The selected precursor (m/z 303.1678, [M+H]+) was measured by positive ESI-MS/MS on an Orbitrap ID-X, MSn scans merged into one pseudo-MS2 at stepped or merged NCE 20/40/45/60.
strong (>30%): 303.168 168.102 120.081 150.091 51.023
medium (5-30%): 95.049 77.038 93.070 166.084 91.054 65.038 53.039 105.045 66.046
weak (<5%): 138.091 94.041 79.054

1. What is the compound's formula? C15H21F3N2O
2. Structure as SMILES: COc1c(C)cnc(CN2CCC(C(F)(F)F)CC2)c1C
3. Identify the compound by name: 4-methoxy-3,5-dimethyl-2-{[4-(trifluoromethyl)piperidin-1-yl]methyl}pyridine
